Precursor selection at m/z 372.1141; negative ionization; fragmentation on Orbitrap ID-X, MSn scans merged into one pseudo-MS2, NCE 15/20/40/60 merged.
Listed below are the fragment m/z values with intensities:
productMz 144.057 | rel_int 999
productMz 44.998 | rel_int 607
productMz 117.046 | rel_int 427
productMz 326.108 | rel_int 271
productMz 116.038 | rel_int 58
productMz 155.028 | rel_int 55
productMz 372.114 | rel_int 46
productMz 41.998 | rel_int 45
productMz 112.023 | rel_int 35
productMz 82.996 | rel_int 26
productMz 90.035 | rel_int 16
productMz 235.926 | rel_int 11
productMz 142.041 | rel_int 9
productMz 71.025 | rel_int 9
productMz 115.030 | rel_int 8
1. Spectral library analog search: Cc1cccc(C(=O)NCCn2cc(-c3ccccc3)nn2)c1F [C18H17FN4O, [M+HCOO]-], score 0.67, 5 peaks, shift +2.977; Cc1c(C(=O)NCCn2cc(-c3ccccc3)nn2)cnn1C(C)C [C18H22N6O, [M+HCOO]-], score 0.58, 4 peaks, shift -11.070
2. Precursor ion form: [M+HCOO]-
3. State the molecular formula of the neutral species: C16H17N5OS
4. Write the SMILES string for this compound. O=C(NCCn1cc(-c2ccncc2)cn1)NCc1cccs1
